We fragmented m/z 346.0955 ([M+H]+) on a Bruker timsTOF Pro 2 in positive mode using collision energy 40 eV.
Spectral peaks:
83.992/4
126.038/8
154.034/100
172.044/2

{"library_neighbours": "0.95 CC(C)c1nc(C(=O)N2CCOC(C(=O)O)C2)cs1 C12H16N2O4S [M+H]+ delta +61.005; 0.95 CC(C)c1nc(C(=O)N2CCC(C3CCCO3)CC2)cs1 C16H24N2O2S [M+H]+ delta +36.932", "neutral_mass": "345.0871", "candidate_formulas": "C16H16N3O4P (+1.1 ppm), C13H14F3N5OS (+3.2 ppm), C9H14F3N5O6 (-4.0 ppm), C10H10F3N9O2 (-7.9 ppm); 84 CHNOPSFCl formulas within 10 ppm", "formula": "C13H14F3N5OS", "rdbe": "8", "groups": "amide, thiazole, trifluoromethyl", "smiles": "CC(C)c1nc(C(=O)N2CCn3c(nnc3C(F)(F)F)C2)cs1"}
